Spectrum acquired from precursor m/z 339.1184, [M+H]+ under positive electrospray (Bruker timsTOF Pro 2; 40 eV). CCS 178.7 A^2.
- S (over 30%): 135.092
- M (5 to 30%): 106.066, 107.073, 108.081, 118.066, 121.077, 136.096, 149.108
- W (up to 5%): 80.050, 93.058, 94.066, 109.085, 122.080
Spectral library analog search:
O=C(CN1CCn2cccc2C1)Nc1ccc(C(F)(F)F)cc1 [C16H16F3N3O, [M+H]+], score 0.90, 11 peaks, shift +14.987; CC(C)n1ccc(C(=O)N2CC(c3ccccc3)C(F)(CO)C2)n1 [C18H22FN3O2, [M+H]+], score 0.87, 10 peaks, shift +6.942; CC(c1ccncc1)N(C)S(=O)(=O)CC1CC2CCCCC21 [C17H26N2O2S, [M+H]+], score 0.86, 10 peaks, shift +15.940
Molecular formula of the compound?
C16H19FN2O3S
Precursor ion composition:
C16H20FN2O3S+
Main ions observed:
108.081 C7H10N+, 107.073 C7H9N+, 93.058 C6H7N+
RDBE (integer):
8
Structure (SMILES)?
CCN(C(C)c1cccnc1)S(=O)(=O)c1ccc(F)c(OC)c1
